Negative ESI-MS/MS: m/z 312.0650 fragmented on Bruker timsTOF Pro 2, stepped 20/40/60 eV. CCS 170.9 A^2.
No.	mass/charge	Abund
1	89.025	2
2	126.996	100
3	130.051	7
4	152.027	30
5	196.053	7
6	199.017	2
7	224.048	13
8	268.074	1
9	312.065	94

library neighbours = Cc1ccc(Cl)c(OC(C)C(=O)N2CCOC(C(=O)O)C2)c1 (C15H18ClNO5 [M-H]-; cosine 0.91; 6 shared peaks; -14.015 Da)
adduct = [M-H]-
neutral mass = 313.0717
formula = C14H16ClNO5
fragments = 224.048 C11H11ClNO2-; 152.027 C8H7ClN-; 126.996 C6H4ClO-
smiles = CC(Oc1ccc(Cl)cc1)C(=O)N1CCOC(C(=O)O)C1
